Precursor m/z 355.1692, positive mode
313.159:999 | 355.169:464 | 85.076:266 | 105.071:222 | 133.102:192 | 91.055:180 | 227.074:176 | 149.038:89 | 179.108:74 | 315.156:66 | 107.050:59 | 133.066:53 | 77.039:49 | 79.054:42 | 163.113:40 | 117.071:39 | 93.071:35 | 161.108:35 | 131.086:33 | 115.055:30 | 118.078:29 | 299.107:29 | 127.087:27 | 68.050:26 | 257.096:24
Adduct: [M+H]+
Neutral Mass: 354.1613
Formula: C17H26N2O4S
Fragments: 313.159 C15H25N2O3S+; 227.074 C11H15O3S+; 133.102 C10H13+; 107.050 C7H7O+; 91.055 C7H7+; 85.076 C4H9N2+; 79.054 C6H7+; 77.039 C6H5+
Groups: amide, methoxy, sulfonamide, benzene ring, piperazine
Smiles: COc1ccc(C(C)(C)C)cc1S(=O)(=O)N1CCN(C(C)=O)CC1
Instrument: Bruker timsTOF Pro 2
Collision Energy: stepped 20/40/60 eV
Ccs: 187.6
